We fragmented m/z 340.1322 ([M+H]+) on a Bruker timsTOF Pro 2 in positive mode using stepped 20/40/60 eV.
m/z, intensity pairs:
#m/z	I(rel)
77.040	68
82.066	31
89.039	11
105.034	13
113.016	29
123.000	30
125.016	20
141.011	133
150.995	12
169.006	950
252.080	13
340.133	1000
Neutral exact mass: 339.1237
Ion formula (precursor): C17H23ClNO4+
Q: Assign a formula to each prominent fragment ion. 169.006 C8H6ClO2+, 141.011 C7H6ClO+, 123.000 C7H4Cl+, 82.066 C5H8N+, 77.040 C6H5+
Fragment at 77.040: C6H5+
Which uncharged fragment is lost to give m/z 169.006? C9H17NO2
What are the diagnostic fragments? 125.016 = chlorobenzyl, 77.040 = phenyl
Empirical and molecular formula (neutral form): C17H22ClNO4
RDB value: 7
Functional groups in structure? carboxylic acid, tertiary amine, benzene ring, piperidine, aryl chloride
Compound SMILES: O=C(O)c1ccc(Cl)c(CN2CCC(OC3CCOC3)CC2)c1
